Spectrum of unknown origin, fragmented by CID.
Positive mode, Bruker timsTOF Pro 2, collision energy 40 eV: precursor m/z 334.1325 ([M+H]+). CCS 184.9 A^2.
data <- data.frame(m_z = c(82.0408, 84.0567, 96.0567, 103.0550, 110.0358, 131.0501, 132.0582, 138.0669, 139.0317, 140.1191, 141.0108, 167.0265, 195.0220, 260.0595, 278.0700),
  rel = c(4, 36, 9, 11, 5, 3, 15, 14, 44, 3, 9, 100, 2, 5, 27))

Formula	C17H20ClN3O2
Smiles	CC(C)Cn1cc(NC(=O)C2COc3ccc(Cl)cc3C2)cn1
Name	6-chloro-N-[1-(2-methylpropyl)-1H-pyrazol-4-yl]-3,4-dihydro-2H-1-benzopyran-3-carboxamide
